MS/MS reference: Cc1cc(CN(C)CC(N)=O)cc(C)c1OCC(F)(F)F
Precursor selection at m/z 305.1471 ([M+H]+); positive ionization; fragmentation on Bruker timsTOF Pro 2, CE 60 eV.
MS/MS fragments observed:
+++, 30-100%: 91.055 106.078
++, 5-30%: 77.039 105.070 134.073 217.084
+, 0-5%: 78.047 79.054 103.055 115.055 119.050 133.066
CCS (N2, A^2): 170.7
